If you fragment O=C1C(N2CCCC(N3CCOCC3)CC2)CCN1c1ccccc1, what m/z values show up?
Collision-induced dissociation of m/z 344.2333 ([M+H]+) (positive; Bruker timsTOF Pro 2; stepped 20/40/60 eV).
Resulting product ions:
#m/e,rel_int
257.1651,100
344.2341,29
203.1187,25
124.1129,13
106.0660,9
175.1237,7
160.0763,5
104.0505,2
132.0818,2
189.1027,2
Ion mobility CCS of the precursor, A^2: 181.3
